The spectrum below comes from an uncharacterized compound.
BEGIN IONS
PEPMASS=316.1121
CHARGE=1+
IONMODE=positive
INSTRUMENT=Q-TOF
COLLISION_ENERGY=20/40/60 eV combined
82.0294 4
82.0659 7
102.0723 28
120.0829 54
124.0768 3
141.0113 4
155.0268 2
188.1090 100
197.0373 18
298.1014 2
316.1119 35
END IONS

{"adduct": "[M+H]+", "formula": "C15H19ClFNO3", "smiles": "O=C(CCCOc1ccccc1Cl)N1CC(F)CC1CO"}
